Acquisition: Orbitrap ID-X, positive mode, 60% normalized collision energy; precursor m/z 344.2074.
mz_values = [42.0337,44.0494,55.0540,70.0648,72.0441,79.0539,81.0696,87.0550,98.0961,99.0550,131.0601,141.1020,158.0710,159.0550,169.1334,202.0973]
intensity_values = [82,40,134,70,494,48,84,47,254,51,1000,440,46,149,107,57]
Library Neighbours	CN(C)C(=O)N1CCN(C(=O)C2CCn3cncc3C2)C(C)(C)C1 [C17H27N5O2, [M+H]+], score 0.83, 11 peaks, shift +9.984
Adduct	[M+H]+
Candidate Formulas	C17H29NO6 (+1.9 ppm), C18H25N5O2 (-2.0 ppm), C15H31F2NO3S (+2.5 ppm); 16 CHNOPSFCl formulas within 5 ppm
Formula	C18H25N5O2
Groups	amide; urea; benzene ring; piperazine; pyrazole
Smiles	CN(C)C(=O)N1CCN(C(=O)Cc2[nH]nc3ccccc23)C(C)(C)C1
